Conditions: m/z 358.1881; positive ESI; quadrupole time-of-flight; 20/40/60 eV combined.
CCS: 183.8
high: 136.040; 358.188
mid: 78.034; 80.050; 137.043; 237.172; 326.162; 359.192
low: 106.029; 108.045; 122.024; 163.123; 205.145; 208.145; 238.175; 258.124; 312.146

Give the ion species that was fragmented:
[M+H]+
Uncharged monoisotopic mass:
357.1801
Label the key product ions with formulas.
326.162 C17H20N5O2+; 136.040 C7H6NO2+; 108.045 C6H6NO+; 106.029 C6H4NO+; 80.050 C5H6N+; 78.034 C5H4N+
m/z 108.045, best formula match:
C6H6NO+
Which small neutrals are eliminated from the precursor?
CH4O (methanol) to 326.162
Elemental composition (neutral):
C18H23N5O3
From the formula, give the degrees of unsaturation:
10
Groups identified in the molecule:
amide; methoxy; pyridine; pyrrolidine
Any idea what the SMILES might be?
COCc1n[nH]c(C2CN(C(=O)c3cccnc3OC)CC2C2CC2)n1
Name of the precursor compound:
3-[(3R,4R)-3-cyclopropyl-4-[3-(methoxymethyl)-1H-1,2,4-triazol-5-yl]pyrrolidine-1-carbonyl]-2-methoxypyridine
